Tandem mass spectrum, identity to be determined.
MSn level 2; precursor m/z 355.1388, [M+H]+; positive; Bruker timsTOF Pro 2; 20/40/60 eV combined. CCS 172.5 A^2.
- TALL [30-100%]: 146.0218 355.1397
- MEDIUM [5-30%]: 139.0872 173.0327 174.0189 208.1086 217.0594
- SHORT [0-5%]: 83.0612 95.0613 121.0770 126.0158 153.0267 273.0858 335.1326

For [M+H]+ the neutral molecule weighs 355.1388 - 1.0073 = 354.1315.
Elemental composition C16H17F3N4O2 (+3.3 ppm, RDBE 9), picked from 80 formulas within 10 ppm.
Given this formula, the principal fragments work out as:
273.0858 C12H12F3N2O2+, loss of C4H6N2
217.0594 C9H8F3N2O+, loss of C7H10N2O
208.1086 C10H14N3O2+, loss of C6H4F3N
173.0327 C7H4F3N2+, loss of C9H14N2O2
146.0218 C6H3F3N+, loss of C10H15N3O2
Fragment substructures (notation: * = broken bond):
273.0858 *CC1CN(C(=O)c2ncccc2C(F)(F)F)CCO1
208.1086 *C(=O)N1CCOC(Cn2cc(C)cn2)C1
146.0218 *c1ncccc1C(F)(F)F
The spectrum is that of 2-[(4-methyl-1H-pyrazol-1-yl)methyl]-4-[3-(trifluoromethyl)pyridine-2-carbonyl]morpholine, C16H17F3N4O2, SMILES Cc1cnn(CC2CN(C(=O)c3ncccc3C(F)(F)F)CCO2)c1.
